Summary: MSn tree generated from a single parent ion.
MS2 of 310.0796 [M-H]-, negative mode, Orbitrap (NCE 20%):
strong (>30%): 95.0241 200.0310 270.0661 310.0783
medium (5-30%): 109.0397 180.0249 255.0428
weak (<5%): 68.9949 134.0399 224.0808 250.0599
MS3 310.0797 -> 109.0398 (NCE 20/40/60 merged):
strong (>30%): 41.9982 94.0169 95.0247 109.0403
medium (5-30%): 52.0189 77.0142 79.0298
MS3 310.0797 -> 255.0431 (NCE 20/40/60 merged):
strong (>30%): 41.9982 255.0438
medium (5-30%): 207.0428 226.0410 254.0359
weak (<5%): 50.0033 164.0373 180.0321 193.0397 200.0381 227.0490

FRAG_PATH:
C14H11F3N3O2- -(C9H6F3NO)-> C5H5N2O-
C14H11F3N3O2- -(CH5F2)-> C13H6FN3O2-
Formula: C14H12F3N3O2
Smiles: COc1ncc(C(=O)NCc2ccccc2C(F)(F)F)cn1
Name: 2-METHOXY-N-{[2-(TRIFLUOROMETHYL)PHENYL]METHYL}PYRIMIDINE-5-CARBOXAMIDE
